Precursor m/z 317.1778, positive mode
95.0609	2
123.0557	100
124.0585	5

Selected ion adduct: [M+H]+. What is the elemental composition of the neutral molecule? C17H21FN4O. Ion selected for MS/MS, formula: C17H22FN4O+. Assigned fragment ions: 123.0557 C6H7N2O+. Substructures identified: amide, aniline nitrogen, benzene ring, piperidine, pyrazole, aryl fluoride. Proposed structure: Cc1[nH]nc(C(=O)N2CCC(Nc3ccc(F)cc3)CC2)c1C. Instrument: Bruker timsTOF Pro 2. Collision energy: 60 eV. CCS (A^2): 177.2.
